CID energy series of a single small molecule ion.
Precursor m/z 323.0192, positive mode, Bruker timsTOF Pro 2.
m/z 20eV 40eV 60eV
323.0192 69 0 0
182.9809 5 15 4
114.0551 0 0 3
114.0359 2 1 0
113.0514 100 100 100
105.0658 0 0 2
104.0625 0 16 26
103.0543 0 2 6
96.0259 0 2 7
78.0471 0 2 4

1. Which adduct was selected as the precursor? [M+H]+
2. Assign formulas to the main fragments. 182.9809 C8H8Br+, 113.0514 C5H6FN2+, 104.0625 C8H8+
3. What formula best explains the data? C14H12BrFN2O
4. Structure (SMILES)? CC(C(=O)Nc1ccncc1F)c1ccc(Br)cc1
